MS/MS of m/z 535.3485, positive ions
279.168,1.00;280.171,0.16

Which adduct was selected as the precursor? [2M+Na]+. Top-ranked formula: C13H24N2O3. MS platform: Bruker timsTOF Pro 2. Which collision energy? stepped 20/40/60 eV. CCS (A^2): 229.0.
